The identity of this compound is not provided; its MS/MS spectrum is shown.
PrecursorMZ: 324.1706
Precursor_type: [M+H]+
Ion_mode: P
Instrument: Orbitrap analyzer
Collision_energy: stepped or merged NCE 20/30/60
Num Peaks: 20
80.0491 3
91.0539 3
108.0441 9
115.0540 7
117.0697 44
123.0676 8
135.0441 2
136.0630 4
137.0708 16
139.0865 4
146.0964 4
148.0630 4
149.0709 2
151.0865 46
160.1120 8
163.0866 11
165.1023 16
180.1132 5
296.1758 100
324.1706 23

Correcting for [M+H]+, the parent compound comes out at 324.1706 - 1.0073 = 323.1633 Da.
Tolerance 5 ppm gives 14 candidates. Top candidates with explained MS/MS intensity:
C19H21N3O2 -0.2 ppm, 100%
C10H23FN7O2P -0.5 ppm, 76%
C9H19F2N9O2 +1.1 ppm, 77%
C19H21N3O2 (-0.2 ppm, RDBE 11) gives the best fit to the product ions.
Peak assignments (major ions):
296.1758 C18H22N3O+, loss of carbon monoxide (CO)
165.1023 C9H13N2O+, loss of C10H9NO
163.0866 C9H11N2O+, loss of C10H11NO
160.1120 C11H14N+, loss of C8H8N2O2
151.0865 C8H11N2O+, loss of C11H11NO
137.0708 C7H9N2O+, loss of C12H13NO
123.0676 C7H9NO+, loss of C12H13N2O
117.0697 C9H9+, loss of C10H13N3O2
108.0441 C6H6NO+, loss of C13H16N2O
Structural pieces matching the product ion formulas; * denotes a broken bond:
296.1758 *CN(CCN(*)c1ccnc(OC)c1)C1Cc2ccccc2C1
151.0865 *CCN(*)c1ccnc(OC)c1
137.0708 *CN(*)c1ccnc(OC)c1
117.0697 *C1Cc2ccccc2C1
Final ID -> COc1cc(N2CCN(C3Cc4ccccc4C3)CC2=O)ccn1 | C19H21N3O2
